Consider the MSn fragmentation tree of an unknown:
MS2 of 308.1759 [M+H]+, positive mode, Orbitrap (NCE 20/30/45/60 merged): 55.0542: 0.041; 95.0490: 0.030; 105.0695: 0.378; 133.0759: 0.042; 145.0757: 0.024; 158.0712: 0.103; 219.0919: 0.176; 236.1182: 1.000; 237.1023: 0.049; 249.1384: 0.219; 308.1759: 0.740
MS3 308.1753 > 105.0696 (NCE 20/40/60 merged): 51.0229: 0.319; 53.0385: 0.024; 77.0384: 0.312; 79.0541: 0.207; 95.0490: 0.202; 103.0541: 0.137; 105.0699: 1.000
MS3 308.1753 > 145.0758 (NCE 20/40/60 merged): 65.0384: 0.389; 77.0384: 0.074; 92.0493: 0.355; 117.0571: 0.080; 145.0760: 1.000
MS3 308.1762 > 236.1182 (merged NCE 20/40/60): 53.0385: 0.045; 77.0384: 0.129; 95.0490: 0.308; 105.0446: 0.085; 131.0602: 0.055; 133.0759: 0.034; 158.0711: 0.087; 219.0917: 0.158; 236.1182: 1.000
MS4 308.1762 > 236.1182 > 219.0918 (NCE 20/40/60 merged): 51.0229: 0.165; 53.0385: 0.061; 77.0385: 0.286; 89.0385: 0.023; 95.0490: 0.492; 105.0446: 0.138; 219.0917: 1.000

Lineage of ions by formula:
C19H22N3O+ -(C10H13NO)-> C9H9N2+
C19H22N3O+ -(C4H8O)-> C15H14N3+ -(H3N)-> C15H11N2+
1. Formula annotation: C19H21N3O
2. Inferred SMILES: Cc1ccc2nc(NC(C)(C)CO)nc(-c3ccccc3)c2c1
